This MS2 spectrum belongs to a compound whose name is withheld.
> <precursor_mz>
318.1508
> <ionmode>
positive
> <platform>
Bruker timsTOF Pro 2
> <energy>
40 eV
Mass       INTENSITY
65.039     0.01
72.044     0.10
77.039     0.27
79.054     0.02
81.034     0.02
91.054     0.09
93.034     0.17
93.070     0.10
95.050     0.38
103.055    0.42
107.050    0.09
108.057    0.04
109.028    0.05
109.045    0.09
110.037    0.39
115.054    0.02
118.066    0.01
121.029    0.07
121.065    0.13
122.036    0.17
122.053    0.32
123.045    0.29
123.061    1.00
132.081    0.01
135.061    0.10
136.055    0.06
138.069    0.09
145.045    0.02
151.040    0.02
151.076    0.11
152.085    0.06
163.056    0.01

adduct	[M+H]+
diagnostic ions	77.039 = phenyl
formula	C18H20FNO3
smiles	CCOc1ccccc1OCC(=O)NCCc1ccc(F)cc1
